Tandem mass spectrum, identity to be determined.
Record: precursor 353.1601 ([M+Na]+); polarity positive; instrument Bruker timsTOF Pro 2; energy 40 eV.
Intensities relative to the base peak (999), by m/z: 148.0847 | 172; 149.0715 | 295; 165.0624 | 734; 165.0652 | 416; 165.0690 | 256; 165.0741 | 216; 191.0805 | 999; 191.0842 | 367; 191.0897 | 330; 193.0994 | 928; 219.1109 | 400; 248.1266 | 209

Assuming [M+Na]+, subtracting the adduct gives 353.1601 - 22.9892 = 330.1709 Da for the neutral.
Formula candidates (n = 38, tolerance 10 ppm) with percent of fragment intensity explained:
C14H23FN4O4 +1.7 ppm, 100%
C10H22N10OS +3.0 ppm, 100%
C17H22N4O3 +5.1 ppm, 100%
Parsimony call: C17H22N4O3 (+5.1 ppm, RDBE 9) beats C14H23FN4O4, which covers the fragments equally but needs more heteroatom kinds.
Assigned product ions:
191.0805 C10H11N2O2+, loss of C7H11N2NaO
165.0652 C8H9N2O2+, loss of C9H13N2NaO
149.0715 C8H9N2O+, loss of C9H13N2NaO2
148.0847 C6H11N3Na+, loss of C11H11NO3
Conclusion: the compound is O=C(OCC)c1ccc(N2CCN(Cc3cc(C)on3)CC2)nc1, formula C17H22N4O3.
